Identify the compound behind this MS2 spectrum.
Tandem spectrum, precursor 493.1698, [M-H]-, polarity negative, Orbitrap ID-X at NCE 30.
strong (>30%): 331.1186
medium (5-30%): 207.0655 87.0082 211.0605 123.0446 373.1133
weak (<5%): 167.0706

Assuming [M-H]-, subtracting the adduct gives 493.1698 + 1.0073 = 494.1771 Da for the neutral.
Candidate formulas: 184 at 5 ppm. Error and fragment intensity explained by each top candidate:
C21H30N6O4S2 +0.2 ppm, 96%
C19H24F2N10O2S -0.3 ppm, 100%
C17H27FN6O10 -0.4 ppm, 100%
C21H22N10O5 -0.8 ppm, 100%
C24H30O11 -3.5 ppm, 100%
Result: C24H30O11 (-3.5 ppm, RDBE 10). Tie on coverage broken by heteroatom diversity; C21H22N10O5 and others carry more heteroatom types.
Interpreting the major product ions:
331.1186 C18H19O6-, loss of an anhydrohexose (C6H10O5)
211.0605 C10H11O5-, loss of C14H18O6
207.0655 C11H11O4-, loss of C13H18O7
123.0446 C7H7O2-, loss of C17H22O9
87.0082 C3H3O3-, loss of C21H26O8
Annotation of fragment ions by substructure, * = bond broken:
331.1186 *OC1OC=C(C(=O)OCCc2ccc(O)cc2)C2CC(=O)C(C)C12
211.0605 *OC(=O)C1=COC(O*)C2C(C)C(=O)CC12
Name: Syringopicroside; Formula: C24H30O11; SMILES: OC1C(CO)OC(OC2OC=C(C(=O)OCCc3ccc(O)cc3)C3CC(=O)C(C)C23)C(O)C1O
